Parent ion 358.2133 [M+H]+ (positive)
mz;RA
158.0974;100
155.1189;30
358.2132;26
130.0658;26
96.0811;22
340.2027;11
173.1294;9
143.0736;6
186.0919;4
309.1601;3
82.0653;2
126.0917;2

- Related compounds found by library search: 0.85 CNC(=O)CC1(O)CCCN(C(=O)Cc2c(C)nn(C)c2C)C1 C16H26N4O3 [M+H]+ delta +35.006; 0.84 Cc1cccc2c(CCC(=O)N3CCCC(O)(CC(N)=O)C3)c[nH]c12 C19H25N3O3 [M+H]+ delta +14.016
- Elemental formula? C20H27N3O3
- Key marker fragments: 130.0658 = indolylmethyl (quinolinium)
- Report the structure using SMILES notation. CCn1cc(CC(=O)N2CCCC(O)(CC(=O)NC)C2)c2ccccc21
- Proposed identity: 2-{1-[2-(1-ethyl-1H-indol-3-yl)acetyl]-3-hydroxypiperidin-3-yl}-N-methylacetamide
- Instrument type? Bruker timsTOF Pro 2
- Which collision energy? stepped 20/40/60 eV
- Collision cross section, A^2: 179.8
